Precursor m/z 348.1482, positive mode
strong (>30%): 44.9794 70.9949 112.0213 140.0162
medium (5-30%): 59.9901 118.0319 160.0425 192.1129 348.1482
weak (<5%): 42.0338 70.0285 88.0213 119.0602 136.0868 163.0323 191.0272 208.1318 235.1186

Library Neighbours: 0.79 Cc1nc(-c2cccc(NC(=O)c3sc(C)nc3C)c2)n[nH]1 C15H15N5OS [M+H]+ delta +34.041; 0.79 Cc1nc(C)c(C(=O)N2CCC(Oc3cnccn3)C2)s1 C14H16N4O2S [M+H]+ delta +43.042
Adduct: [M+H]+
Formula: C16H21N5O2S
Smiles: Cc1cc(CNC(=O)c2sc(C)nc2C)nc(N2CCOCC2)n1
Instrument: Orbitrap ID-X, MSn scans merged into one pseudo-MS2
Collision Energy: stepped or merged NCE 20/30/40/45/60
